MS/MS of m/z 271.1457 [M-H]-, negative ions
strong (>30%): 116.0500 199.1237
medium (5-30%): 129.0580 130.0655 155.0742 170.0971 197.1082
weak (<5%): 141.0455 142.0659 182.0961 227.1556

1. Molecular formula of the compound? C16H20N2O2
2. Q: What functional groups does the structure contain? carboxylic acid; tertiary amine; benzene ring; indole; piperidine
3. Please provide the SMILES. O=C(O)CCN1CCCCC1c1cc2ccccc2[nH]1
4. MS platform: Bruker timsTOF Pro 2
5. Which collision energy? 40 eV
6. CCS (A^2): 168.4
